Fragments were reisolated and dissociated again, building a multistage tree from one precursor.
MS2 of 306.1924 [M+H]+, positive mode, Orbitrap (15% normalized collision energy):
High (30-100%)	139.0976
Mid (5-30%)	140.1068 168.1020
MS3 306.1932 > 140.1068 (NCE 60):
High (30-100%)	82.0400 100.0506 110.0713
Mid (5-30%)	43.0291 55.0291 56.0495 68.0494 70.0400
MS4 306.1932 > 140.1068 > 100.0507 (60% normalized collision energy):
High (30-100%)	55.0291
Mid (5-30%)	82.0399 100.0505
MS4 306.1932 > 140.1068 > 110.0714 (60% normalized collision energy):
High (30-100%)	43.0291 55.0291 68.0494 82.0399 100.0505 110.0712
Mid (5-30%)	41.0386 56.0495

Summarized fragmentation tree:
C15H24N5O2+ -(C7H10N4O)-> C8H14NO+
What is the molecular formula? C15H23N5O2
Inferred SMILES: CC(=O)NC1(C(=O)N2CCC(c3ncn[nH]3)C2)CCCCC1
